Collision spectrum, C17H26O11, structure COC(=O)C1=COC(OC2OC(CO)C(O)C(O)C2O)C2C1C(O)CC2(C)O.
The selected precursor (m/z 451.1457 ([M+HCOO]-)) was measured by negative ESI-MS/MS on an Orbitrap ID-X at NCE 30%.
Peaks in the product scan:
44.9978,65 CHO2-;
101.0240,32 C4H5O3-;
143.0347,2 C6H7O4-;
179.0345,4 C9H7O4-;
225.0761,5 C11H13O5-;
243.0862,100 C11H15O6-;
289.0705,3;
405.1385,5 C17H25O11-
